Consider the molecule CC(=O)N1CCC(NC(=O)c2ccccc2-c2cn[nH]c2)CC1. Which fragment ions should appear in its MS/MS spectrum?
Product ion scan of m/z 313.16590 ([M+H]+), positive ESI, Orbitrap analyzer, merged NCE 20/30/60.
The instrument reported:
dominant [>30%]: 171.05526. intermediate [5-30%]: 116.04912; 153.04438; 143.06007. minor [<5%]: 89.03822; 134.05968; 313.16580; 144.04405.
